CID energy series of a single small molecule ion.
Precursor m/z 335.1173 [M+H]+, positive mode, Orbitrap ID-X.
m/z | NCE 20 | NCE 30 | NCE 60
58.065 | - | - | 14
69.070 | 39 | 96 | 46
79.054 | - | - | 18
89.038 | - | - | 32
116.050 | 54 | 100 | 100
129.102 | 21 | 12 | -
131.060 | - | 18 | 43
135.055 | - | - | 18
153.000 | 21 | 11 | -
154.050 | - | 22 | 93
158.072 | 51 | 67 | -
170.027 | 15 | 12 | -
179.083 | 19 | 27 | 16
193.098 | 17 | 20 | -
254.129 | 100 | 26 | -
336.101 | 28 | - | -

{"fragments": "254.129 C15H16N3O+, 170.027 C7H8NO2S+, 158.072 C9H8N3+, 153.000 C7H5O2S+, 135.055 C7H7N2O+, 131.060 C8H7N2+, 89.038 C7H5+, 79.054 C6H7+", "formula": "C15H18N4O3S", "smiles": "CCC(C#N)(CC)c1nc(Cc2cccc(S(N)(=O)=O)c2)no1"}
